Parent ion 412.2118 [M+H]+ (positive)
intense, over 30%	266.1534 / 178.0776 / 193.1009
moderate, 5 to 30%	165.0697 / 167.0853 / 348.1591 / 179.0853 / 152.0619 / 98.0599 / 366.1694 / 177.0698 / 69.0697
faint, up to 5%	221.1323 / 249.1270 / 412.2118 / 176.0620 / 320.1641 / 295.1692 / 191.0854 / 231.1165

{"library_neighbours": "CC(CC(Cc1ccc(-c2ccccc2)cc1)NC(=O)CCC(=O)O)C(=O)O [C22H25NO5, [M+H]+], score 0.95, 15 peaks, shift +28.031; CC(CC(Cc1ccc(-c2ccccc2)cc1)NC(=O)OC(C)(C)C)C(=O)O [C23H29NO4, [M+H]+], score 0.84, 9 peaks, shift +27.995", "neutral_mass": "411.2046", "candidate_formulas": "C24H29NO5 (-0.1 ppm), C16H30F5NO5 (+0.3 ppm), C19H32F3NO3S (-2.4 ppm), C15H28F3N7OS (+4.2 ppm); 35 CHNOPSFCl formulas within 5 ppm", "formula": "C24H29NO5", "fragments": "266.1534 C18H20NO+; 193.1009 C15H13+; 178.0776 C14H10+; 167.0853 C13H11+; 165.0697 C13H9+", "rdbe": "11", "smiles": "CCOC(=O)C(C)CC(Cc1ccc(-c2ccccc2)cc1)NC(=O)CCC(=O)O", "name": "Sacubitril", "instrument": "Orbitrap ID-X, MSn scans merged into one pseudo-MS2", "collision_energy": "stepped or merged NCE 15/20/40/60"}
